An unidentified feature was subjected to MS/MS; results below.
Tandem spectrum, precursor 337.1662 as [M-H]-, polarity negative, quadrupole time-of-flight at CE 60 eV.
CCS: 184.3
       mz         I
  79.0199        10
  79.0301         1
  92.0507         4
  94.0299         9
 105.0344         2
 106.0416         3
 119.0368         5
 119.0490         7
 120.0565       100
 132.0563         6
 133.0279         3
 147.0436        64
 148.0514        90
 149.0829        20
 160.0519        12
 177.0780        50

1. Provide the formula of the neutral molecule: C19H22N4O2
2. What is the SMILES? CC(C)(CC(=O)NCCc1nnc(-c2ccco2)[nH]1)c1ccccc1
3. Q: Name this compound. N-{2-[5-(furan-2-yl)-4H-1,2,4-triazol-3-yl]ethyl}-3-methyl-3-phenylbutanamide
